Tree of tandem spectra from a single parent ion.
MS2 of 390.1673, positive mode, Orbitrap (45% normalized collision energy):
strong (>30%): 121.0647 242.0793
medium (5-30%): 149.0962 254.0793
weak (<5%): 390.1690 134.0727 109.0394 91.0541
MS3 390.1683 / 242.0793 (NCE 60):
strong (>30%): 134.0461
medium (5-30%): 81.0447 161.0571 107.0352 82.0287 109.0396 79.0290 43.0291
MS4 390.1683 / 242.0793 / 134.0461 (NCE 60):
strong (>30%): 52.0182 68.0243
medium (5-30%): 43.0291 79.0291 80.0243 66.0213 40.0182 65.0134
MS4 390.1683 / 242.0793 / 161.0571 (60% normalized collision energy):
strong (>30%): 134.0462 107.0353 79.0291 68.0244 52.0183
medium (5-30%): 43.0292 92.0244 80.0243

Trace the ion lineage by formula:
C20H20N7O2+, minus C10H12O gives C10H8N7O+
adduct	[M+H]+
formula	C20H19N7O2
class	Organoheterocyclic compounds / Triazolopyrimidines
smiles	COc1ccc(CCCn2ncc3c2nc(N)n2nc(-c4ccco4)nc32)cc1
